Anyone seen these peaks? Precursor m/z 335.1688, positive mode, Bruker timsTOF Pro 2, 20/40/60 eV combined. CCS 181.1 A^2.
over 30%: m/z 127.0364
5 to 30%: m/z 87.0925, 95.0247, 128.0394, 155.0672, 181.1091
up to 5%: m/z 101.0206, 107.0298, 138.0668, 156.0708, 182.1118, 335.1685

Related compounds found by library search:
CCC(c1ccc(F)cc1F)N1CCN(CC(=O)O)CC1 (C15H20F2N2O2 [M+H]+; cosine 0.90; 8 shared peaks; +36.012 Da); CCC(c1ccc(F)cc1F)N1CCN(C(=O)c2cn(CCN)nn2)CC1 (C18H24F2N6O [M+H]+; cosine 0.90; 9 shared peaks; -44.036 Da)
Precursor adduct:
[M+H]+
Formulas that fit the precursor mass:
C17H20F2N4O (+3.0 ppm), C11H22N6O6 (+4.3 ppm), C14H27ClN4OS (+6.3 ppm); 36 CHNOPSFCl formulas within 10 ppm
Chemical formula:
C17H20F2N4O
Proposed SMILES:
CCC(c1ccc(F)cc1F)N1CCN(C(=O)c2cn[nH]c2)CC1
